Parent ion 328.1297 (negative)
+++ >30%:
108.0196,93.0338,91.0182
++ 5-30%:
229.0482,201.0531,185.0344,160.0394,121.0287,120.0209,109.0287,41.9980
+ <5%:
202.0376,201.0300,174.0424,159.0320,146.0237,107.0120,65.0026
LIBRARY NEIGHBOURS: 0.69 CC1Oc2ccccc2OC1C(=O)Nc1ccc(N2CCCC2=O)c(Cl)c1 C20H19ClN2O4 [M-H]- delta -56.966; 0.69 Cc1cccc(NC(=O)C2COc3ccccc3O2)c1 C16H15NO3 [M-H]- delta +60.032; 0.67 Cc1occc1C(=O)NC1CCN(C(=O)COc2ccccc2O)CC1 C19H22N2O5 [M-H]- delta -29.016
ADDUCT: [M-H]-
NEUTRAL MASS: 329.1376
CANDIDATE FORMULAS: C17H19N3O4 (-1.8 ppm), C8H18F3N9S (+3.6 ppm), C10H24FN5O2S2 (+4.3 ppm); 23 CHNOPSFCl formulas within 5 ppm
FORMULA: C17H19N3O4
FRAGMENTS: 229.0482 C11H7N3O3-; 121.0287 C7H5O2-; 108.0196 C4H2N3O-; 93.0338 C6H5O-; 91.0182 C6H3O-
GROUPS: amide; benzene ring; pyrazole
SMILES: O=C(Nc1cnn(CC2CCOCC2)c1)c1ccc2c(c1)OCO2
INSTRUMENT: Orbitrap ID-X
COLLISION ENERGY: NCE 60%
